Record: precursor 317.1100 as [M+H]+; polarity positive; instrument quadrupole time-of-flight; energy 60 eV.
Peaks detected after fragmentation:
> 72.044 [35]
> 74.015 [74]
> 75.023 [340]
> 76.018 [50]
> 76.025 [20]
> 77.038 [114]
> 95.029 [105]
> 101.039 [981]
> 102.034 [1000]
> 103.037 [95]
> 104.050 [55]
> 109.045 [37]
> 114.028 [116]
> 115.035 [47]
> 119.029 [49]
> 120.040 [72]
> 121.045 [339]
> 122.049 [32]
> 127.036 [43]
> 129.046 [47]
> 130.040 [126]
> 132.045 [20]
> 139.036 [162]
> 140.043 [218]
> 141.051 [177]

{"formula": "C17H14F2N2O2", "name": "2-(4-cyanophenoxy)-N-[2-(3,5-difluorophenyl)ethyl]acetamide", "smiles": "N#Cc1ccc(OCC(=O)NCCc2cc(F)cc(F)c2)cc1"}
